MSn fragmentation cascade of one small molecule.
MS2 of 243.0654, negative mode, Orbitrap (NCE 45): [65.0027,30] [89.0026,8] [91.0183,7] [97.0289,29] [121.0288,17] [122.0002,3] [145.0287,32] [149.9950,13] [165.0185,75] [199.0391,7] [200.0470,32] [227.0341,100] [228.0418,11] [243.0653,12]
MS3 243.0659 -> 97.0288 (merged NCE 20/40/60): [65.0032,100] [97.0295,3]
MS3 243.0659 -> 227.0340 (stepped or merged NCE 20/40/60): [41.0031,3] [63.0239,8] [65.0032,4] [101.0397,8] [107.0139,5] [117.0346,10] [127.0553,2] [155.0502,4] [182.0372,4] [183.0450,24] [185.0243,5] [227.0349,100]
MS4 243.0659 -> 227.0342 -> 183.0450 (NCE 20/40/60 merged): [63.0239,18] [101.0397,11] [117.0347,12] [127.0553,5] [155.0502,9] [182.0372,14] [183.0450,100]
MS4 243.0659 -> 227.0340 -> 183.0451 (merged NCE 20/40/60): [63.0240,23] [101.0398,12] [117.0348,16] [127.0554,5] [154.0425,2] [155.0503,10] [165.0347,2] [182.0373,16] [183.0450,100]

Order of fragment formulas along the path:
C14H11O4- -(C9H6O2)-> C5H5O2-
C14H11O4- -(CH4)-> C13H7O4- -(CO2)-> C12H7O2-
C14H11O4- -(CH4)-> C13H7O4- -(CO2)-> C12H7O2-
Q: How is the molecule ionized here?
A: [M-H]-
Q: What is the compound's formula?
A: C14H12O4
Q: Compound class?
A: Benzene and substituted derivatives
Q: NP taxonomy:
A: Polyketides > Phloroglucinols
Q: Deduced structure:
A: COc1cc(O)c(C(=O)c2ccccc2)c(O)c1
Q: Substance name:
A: Cotoin
Q: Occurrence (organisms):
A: Garcinia virgata
